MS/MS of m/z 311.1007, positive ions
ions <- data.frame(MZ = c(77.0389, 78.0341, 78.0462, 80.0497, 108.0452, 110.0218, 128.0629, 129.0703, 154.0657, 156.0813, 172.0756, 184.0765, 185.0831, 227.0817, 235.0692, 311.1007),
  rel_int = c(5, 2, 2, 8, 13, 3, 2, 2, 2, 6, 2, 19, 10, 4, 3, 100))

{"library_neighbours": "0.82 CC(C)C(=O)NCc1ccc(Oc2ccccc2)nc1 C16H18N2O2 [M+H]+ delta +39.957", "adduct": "[M+H]+", "neutral_mass": "310.0929", "formula": "C15H13F3N2O2", "diagnostic_ions": "77.0389 = phenyl", "smiles": "O=C(CC(F)(F)F)NCc1ccc(Oc2ccccc2)nc1", "instrument": "Bruker timsTOF Pro 2", "collision_energy": "stepped 20/40/60 eV", "ccs": "168.6"}
